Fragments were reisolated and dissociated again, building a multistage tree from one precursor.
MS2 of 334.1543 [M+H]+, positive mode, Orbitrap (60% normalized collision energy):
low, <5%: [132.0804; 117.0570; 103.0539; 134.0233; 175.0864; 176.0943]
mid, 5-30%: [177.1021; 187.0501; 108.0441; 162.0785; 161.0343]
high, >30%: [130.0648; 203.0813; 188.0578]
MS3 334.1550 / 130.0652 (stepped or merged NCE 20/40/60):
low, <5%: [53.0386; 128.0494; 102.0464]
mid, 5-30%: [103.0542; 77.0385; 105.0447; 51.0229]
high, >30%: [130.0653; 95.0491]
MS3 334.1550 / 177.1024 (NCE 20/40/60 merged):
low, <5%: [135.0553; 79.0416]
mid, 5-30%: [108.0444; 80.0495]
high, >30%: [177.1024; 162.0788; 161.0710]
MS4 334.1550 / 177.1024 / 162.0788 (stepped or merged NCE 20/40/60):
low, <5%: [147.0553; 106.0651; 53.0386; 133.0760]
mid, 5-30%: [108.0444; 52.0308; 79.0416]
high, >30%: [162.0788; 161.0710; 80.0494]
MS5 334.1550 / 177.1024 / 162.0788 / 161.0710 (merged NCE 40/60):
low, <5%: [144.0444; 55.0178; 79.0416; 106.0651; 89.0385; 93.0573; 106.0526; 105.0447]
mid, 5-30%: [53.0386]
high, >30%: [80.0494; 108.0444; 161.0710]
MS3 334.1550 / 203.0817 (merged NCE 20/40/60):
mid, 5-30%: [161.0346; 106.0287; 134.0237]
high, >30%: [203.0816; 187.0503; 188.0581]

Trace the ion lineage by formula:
C20H20N3O2+, minus C11H12N2O2 gives C9H8N+
C20H20N3O2+, minus C10H7NO gives C10H13N2O+, minus CH3 gives C9H10N2O+, minus H gives C9H9N2O+
C20H20N3O2+, minus C9H9N gives C11H11N2O2+
Question: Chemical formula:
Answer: C20H19N3O2
Question: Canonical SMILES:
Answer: CC(C)c1nc2cc(NC(=O)Cc3c[nH]c4ccccc34)ccc2o1
